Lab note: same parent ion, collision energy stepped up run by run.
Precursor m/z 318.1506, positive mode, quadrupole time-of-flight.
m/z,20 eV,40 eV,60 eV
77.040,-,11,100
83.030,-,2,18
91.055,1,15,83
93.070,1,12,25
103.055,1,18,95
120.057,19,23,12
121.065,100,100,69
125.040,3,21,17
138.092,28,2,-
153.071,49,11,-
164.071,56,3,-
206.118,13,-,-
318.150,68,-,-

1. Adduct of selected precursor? [M+H]+
2. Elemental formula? C18H20FNO3
3. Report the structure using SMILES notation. C(=O)(NCCc1ccccc1O)C(CC)Oc1ccccc1F
